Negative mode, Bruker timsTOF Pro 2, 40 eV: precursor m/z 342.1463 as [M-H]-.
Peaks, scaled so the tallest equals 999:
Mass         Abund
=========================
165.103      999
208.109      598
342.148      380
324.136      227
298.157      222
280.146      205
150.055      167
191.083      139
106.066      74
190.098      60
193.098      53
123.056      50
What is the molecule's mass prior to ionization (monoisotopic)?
343.1532
The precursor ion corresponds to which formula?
C18H20N3O4-
Annotate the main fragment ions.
324.136 C18H18N3O3-, 298.157 C17H20N3O2-, 280.146 C17H18N3O-, 208.109 C10H14N3O2-, 165.103 C9H13N2O-
Annotate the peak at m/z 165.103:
C9H13N2O-
Which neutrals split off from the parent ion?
H2O (water) to 324.136; CO2 (carbon dioxide) to 298.157
Neutral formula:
C18H21N3O4
Index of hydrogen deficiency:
10
What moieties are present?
carboxylic acid; amide; benzene ring; pyrimidine
Can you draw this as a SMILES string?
Cc1nc(C(C)(C)C)[nH]c(=O)c1C(=O)NCc1ccc(C(=O)O)cc1
